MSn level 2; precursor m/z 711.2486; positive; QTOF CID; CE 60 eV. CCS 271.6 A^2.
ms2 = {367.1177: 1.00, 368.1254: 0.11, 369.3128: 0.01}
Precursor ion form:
[2M+Na]+
Which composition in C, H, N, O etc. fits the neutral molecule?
C17H17FN4O3
Q: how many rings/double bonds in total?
11
